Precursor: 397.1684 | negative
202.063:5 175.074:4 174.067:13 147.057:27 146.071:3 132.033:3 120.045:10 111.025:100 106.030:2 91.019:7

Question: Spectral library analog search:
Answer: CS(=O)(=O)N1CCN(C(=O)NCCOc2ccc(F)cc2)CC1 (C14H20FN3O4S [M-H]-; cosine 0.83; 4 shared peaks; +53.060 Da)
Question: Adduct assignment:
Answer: [M-H]-
Question: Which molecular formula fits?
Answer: C21H23FN4O3
Question: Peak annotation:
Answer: 174.067 C9H8N3O-; 147.057 C8H7N2O-; 111.025 C6H4FO-
Question: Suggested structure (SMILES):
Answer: c1cc(OC2CCN(C(=O)Cc3c(C)nc4cc(=O)[nH]n4c3C)CC2)ccc1F
Question: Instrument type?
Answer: Bruker timsTOF Pro 2
Question: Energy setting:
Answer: 60 eV
Question: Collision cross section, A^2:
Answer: 190.4
